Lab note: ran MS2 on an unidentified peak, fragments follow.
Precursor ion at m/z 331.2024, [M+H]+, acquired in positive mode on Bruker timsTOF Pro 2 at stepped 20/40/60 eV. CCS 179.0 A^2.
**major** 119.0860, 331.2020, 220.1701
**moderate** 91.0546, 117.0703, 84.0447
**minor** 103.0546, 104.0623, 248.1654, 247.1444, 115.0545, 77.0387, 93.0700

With [M+H]+ as the ion type, we get M = 331.2024 - 1.0073 = 330.1951.
26 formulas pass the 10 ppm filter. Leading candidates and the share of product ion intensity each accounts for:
C19H26N2O3 +2.4 ppm, 100%
C13H27N6O2P +5.5 ppm, 99%
C12H23FN8O2 +7.0 ppm, 99%
C14H24F2N6O -8.6 ppm, 96%
C17H25F3N2O +9.8 ppm, 96%
C19H26N2O3 accounts for the largest share of fragment intensity and is selected (+2.4 ppm, RDBE 8).
Fragments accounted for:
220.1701 C14H22NO+, loss of C5H5NO2
119.0860 C9H11+, loss of C10H16N2O3
117.0703 C9H9+, loss of C10H18N2O3
104.0623 C8H8+, loss of C11H19N2O3
103.0546 C8H7+, loss of C11H20N2O3
91.0546 C7H7+, loss of C12H20N2O3; benzyl/tropylium
84.0447 C4H6NO+, loss of C15H21NO2
Annotation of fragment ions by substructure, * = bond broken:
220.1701 *N(CCc1ccc(C)cc1)CC1CCCO1
119.0860 *CCc1ccc(C)cc1
117.0703 *CCc1ccc(C)cc1
104.0623 *Cc1ccc(C)cc1
The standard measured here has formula C19H26N2O3 and structure Cc1ccc(CCN(CC2CCCO2)C(=O)C2CCC(=O)N2)cc1.
